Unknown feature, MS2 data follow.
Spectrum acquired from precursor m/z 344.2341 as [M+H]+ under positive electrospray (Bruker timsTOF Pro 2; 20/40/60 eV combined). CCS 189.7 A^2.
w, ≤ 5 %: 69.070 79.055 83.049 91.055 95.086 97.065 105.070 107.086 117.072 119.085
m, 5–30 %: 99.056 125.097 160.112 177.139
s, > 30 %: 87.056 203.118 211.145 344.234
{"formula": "C20H29N3O2", "smiles": "CC1(C)C(NC(=O)NCCN2CCc3ccccc3C2)C2CCOC21", "name": "3-{7,7-dimethyl-2-oxabicyclo[3.2.0]heptan-6-yl}-1-[2-(1,2,3,4-tetrahydroisoquinolin-2-yl)ethyl]urea"}
